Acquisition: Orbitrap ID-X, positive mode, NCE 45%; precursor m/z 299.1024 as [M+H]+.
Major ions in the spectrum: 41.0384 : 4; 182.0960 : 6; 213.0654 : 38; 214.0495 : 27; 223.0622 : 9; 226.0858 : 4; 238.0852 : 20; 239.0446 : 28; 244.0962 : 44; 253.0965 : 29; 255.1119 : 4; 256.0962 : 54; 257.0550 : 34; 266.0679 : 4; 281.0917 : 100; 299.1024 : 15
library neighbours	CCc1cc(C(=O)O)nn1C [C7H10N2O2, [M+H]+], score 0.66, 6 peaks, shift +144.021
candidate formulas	C16H14N2O4 (-0.8 ppm), C11H15ClN6O2 (+2.1 ppm), C9H20ClN4O3P (-3.5 ppm), C9H11FN8O3 (+4.4 ppm); 22 CHNOPSFCl formulas within 5 ppm
formula	C16H14N2O4
precursor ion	C16H15N2O4+
fragments	281.0917 C16H13N2O3+; 256.0962 C15H14NO3+; 213.0654 C12H9N2O2+
neutral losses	H2O (water) to 281.0917
groups	carboxylic acid, benzene ring, pyridine
name	amlexanox
smiles	CC(C)c1ccc2oc3nc(N)c(C(=O)O)cc3c(=O)c2c1
